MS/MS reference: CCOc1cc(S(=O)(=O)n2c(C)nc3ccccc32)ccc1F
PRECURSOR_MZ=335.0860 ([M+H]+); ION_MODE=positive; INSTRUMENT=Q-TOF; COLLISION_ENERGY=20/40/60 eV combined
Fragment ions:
BEGIN PEAKS
picco 335.087: 0.46 "C16H16FN2O3S+"
picco 205.015: 0.06
picco 203.018: 1.00 "C8H8FO3S+"
picco 174.986: 0.12 "C6H4FO3S+"
picco 139.056: 0.31 "C8H8FO+"
picco 139.031: 0.09
picco 132.069: 0.08 "C8H8N2+"
picco 127.020: 0.38
picco 111.025: 0.53 "C6H4FO+"
picco 109.045: 0.06 "C7H6F+"
picco 91.055: 0.06 "C7H7+"
picco 83.030: 0.46 "C5H4F+"
END PEAKS
CCS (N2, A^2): 172.9
